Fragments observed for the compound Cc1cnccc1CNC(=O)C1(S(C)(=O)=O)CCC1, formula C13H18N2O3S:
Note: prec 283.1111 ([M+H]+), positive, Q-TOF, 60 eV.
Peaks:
> 30 %: 121.0766 [C7H9N2+] 94.0657 [C6H8N+] | 5–30 %: 93.0579 [C6H7N+] 107.0735 [C7H9N+] 118.0659 106.0658 [C7H8N+] 104.0502 [C7H6N+] 119.0618 [C7H7N2+] | ≤ 5 %: 132.0803 149.0716 [C8H9N2O+] 78.0348 [C5H4N+] 92.0503 [C6H6N+] 130.0658 77.0394 [C6H5+] 117.0578
